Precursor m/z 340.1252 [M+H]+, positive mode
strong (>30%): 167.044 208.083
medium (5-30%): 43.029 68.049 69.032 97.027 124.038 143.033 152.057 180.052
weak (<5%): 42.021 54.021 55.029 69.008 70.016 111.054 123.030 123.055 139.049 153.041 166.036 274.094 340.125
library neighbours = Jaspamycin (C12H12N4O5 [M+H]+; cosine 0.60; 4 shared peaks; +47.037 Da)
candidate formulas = C13H17N5O6 (+0.1 ppm), C13H25NO5S2 (+1.5 ppm), C16H16F3N3O2 (-4.5 ppm); 32 CHNOPSFCl formulas within 5 ppm
formula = C13H17N5O6
precursor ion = C13H18N5O6+
fragments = 208.083 C8H10N5O2+, 180.052 C6H6N5O2+, 167.044 C5H5N5O2+, 166.036 C5H4N5O2+, 152.057 C5H6N5O+
rdbe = 8
class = Nucleosides, nucleotides, and analogues > Purine nucleosides
smiles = C=CCn1c(=O)n(C2OC(CO)C(O)C2O)c2[nH]c(N)nc(=O)c21
instrument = Orbitrap ID-X, MSn scans merged into one pseudo-MS2
collision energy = merged NCE 15/20/40/60
